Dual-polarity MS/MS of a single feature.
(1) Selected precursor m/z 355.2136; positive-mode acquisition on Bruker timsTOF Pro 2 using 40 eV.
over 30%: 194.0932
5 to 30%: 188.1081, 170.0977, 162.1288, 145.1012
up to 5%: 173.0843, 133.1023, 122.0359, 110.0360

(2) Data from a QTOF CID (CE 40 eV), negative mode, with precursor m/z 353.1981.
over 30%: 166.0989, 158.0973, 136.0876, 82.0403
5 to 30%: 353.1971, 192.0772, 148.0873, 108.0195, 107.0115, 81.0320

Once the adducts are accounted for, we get 354.2063 from 355.2136 as [M+H]+, 354.2054 from 353.1981 as [M-H]-.
formula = C20H26N4O2
fragments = from the [M+H]+ precursor, 194.0932 C9H12N3O2+; 188.1081 C12H14NO+; 170.0977 C12H12N+; 162.1288 C11H16N+; 145.1012 C11H13+
smiles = Cc1cc(C)c2c(c1)CCN(C(=O)Nc1ccnn1CC1CCOC1)C2
